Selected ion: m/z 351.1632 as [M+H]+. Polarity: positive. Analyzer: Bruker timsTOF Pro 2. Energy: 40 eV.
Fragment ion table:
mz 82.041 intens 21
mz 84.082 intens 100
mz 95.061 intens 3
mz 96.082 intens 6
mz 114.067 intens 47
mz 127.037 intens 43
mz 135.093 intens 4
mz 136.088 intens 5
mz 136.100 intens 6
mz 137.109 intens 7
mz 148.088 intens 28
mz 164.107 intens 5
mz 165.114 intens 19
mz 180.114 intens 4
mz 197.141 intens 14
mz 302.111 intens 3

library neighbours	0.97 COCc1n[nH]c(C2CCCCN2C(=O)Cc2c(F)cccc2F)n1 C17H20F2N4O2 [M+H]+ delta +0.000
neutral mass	350.1554
candidate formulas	C11H26Cl2F2N6 (-1.4 ppm), C17H20F2N4O2 (+1.4 ppm), C14H24F2N4O2S (-8.2 ppm); 61 CHNOPSFCl formulas within 10 ppm
formula	C17H20F2N4O2
fragments	302.111 C16H14F2N3O+, 127.037 C7H5F2+, 114.067 C4H8N3O+, 96.082 C6H10N+, 84.082 C5H10N+
smiles	COCc1n[nH]c(C2CCCCN2C(=O)Cc2ccc(F)cc2F)n1
name	2-(2,4-difluorophenyl)-1-{2-[3-(methoxymethyl)-1H-1,2,4-triazol-5-yl]piperidin-1-yl}ethan-1-one
